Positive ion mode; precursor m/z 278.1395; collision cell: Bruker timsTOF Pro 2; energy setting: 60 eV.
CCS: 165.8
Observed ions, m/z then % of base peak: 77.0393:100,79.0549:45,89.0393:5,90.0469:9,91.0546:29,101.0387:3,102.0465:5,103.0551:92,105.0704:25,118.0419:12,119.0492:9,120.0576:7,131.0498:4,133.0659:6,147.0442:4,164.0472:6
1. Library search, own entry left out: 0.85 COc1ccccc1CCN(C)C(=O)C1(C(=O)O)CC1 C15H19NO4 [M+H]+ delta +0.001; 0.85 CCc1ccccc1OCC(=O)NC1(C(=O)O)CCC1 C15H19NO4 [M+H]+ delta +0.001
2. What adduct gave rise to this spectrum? [M+H]+
3. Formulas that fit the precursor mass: C15H19NO4 (+2.9 ppm), C13H16FN5O (-6.0 ppm), C10H20ClN5O2 (+6.0 ppm), C9H20N5O3P (+6.7 ppm), C10H19F4NO3 (+7.6 ppm); 16 CHNOPSFCl formulas within 10 ppm
4. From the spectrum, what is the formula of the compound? C15H19NO4
5. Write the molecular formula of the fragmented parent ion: C15H20NO4+
6. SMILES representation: C(CNC(=O)C1(C)CC1)c1ccc(C(=O)O)cc1OC
